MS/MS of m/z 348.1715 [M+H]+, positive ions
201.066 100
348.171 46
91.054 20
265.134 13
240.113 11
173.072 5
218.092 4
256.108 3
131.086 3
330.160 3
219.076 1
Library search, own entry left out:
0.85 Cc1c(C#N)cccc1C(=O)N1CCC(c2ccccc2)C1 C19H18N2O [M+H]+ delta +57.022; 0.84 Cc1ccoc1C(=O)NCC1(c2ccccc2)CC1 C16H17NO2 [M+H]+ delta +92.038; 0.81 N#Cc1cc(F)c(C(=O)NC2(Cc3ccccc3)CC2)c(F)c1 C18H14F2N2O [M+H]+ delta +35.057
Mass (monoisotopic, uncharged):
347.1634
Formula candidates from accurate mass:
C21H21N3O2 (+2.4 ppm), C13H25F4N3OS (-3.5 ppm), C15H23F2N3O4 (-4.1 ppm), C18H25N3O2S (-7.3 ppm); 52 CHNOPSFCl formulas within 10 ppm
Neutral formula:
C21H21N3O2
Ring/double-bond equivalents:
13
What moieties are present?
amide; benzene ring
Which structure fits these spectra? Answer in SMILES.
CCn1nc(C(=O)N(Cc2ccccc2)C2CC2)c(=O)c2ccccc21
MS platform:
Bruker timsTOF Pro 2
Which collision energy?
20 eV
Collision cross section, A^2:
179.5
